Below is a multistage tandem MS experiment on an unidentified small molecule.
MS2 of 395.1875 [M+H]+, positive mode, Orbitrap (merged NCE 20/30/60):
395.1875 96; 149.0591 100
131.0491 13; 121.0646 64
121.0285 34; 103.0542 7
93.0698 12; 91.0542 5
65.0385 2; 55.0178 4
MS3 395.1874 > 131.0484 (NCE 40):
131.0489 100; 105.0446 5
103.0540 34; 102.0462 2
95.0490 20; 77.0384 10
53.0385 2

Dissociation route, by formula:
C22H24FN4O2+ -(C13H17FN4O)-> C9H7O+
Question: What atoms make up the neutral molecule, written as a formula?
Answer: C22H23FN4O2
Question: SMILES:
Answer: c1cccc(OCC)c1C(=O)N1CCN(c2nccn2-c2ccccc2F)CC1
